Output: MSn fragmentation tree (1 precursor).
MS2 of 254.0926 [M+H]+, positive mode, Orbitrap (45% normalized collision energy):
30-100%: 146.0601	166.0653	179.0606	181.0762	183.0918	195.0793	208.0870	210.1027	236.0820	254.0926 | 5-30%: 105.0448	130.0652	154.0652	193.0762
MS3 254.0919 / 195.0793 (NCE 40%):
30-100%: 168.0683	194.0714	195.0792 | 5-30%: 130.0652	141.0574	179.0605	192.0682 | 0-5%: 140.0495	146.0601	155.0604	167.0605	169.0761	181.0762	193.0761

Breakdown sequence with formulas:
C14H12N3O2+, minus C2H3O2 gives C12H9N3+
Proposed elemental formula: C14H11N3O2
2D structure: Cn1nc(C(=O)O)c2c(-c3ccccc3)ccnc21
